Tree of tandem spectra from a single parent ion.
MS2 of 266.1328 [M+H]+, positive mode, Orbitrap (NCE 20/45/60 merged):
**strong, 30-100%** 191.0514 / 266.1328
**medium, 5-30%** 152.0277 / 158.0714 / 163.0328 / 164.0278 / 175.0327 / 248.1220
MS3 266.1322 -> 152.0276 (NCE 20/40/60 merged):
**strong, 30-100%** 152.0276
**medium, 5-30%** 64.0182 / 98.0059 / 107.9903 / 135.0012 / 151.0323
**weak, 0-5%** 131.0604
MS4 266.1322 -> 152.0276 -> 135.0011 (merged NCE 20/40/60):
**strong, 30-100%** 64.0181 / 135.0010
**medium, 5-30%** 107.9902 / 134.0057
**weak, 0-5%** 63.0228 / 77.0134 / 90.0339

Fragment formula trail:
C13H20N3OS+ -(C7H14O)-> C6H6N3S+ -(H3N)-> C6H3N2S+
FORMULA: C13H19N3OS
SMILES: CC(C)(C)CC(O)CNc1ncnc2ccsc12
NAME: 4,4-dimethyl-1-({thieno[3,2-d]pyrimidin-4-yl}amino)pentan-2-ol
